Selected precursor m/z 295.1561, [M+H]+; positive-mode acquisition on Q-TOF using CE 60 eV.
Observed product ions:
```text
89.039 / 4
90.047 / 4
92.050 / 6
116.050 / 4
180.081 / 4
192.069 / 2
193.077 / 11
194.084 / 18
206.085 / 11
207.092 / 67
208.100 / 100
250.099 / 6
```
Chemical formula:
C17H18N4O
Key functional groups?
urea; benzene ring; imidazole
Can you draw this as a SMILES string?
CCNC(=O)NCc1ccc(-n2cnc3ccccc32)cc1
